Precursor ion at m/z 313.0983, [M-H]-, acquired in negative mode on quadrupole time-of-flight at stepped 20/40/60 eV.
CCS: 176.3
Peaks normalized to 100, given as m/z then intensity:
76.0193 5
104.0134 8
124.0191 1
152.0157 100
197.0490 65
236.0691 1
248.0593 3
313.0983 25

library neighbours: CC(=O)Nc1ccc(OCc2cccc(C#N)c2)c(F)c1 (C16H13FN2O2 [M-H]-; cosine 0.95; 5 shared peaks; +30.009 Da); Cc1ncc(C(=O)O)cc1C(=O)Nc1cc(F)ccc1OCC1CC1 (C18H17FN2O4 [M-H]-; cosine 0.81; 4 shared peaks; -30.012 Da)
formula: C17H15FN2O3
fragments: 248.0593 C15H8N2O2-; 197.0490 C9H8FNO3-; 152.0157 C7H3FNO2-; 104.0134 C6H2NO-
rdbe: 11
smiles: COCC(=O)Nc1ccc(OCc2cccc(C#N)c2)c(F)c1
name: N-{4-[(3-cyanophenyl)methoxy]-3-fluorophenyl}-2-methoxyacetamide
